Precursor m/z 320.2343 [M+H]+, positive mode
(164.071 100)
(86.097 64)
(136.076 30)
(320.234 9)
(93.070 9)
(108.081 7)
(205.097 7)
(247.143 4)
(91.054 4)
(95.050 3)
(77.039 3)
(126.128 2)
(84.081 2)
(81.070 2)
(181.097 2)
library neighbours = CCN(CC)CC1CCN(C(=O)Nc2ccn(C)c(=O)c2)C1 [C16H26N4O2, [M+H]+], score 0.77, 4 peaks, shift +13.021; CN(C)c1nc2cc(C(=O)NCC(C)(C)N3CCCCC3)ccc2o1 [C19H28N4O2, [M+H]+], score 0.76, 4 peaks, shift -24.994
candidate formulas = C15H30FN3O3 (-0.3 ppm), C17H34ClNO2 (-2.5 ppm), C18H29N3O2 (+3.3 ppm), C13H30ClN7 (+6.0 ppm), C11H26FN9O (+8.1 ppm); 10 CHNOPSFCl formulas within 10 ppm
formula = C18H29N3O2
precursor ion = C18H30N3O2+
fragments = 164.071 C9H10NO2+, 136.076 C8H10NO+, 86.097 C5H12N+
groups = amide, tertiary amine, pyridine, pyrrolidine
smiles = C1CC(CN(CC)CC)CN1C(=O)c1cc(O)nc(C(C)C)c1
instrument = Bruker timsTOF Pro 2
collision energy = 40 eV
